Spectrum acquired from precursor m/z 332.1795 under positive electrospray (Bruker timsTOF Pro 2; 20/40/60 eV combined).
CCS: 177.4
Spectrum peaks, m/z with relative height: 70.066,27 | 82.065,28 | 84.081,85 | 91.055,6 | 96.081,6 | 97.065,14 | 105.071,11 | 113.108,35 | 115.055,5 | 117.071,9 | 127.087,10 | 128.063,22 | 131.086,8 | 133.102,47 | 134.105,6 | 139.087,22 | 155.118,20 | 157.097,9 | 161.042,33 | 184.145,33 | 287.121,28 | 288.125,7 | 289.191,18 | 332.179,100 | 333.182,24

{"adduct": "[M+H]+", "neutral_mass": "331.1718", "neutral_losses": "C2H7N (dimethylamine or ethylamine) to 287.121", "formula": "C18H25N3OS", "groups": "secondary amine; urea; benzene ring; piperidine; thiophene", "smiles": "CCNC(=O)N1CCC(NCCc2csc3ccccc23)CC1"}
